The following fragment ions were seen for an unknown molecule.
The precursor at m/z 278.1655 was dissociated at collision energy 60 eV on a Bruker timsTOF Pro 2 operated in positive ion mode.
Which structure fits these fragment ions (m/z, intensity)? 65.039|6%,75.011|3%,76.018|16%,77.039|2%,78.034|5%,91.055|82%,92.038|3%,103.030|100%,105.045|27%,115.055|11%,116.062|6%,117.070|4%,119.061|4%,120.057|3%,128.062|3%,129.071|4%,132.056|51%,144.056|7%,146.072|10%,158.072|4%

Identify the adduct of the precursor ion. [M+H]+. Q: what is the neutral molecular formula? C18H19N3. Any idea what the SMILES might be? N#Cc1ccc(N2CCC(Cc3ccccc3)CC2)nc1.
